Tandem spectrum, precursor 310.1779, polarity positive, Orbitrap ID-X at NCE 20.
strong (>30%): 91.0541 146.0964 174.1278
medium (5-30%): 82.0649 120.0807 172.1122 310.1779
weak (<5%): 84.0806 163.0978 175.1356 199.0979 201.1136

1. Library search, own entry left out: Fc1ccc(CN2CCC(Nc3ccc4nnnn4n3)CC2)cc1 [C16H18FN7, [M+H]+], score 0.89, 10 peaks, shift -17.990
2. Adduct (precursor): [M+H]+
3. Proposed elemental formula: C16H19N7
4. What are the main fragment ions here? 174.1278 C12H16N+; 172.1122 C12H14N+; 146.0964 C10H12N+; 120.0807 C8H10N+; 91.0541 C7H7+
5. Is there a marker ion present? 91.0541 = benzyl/tropylium, 84.0806 = tetrahydropyridinium (piperidine type)
6. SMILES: c1ccc(CN2CCC(Nc3ccc4nnnn4n3)CC2)cc1
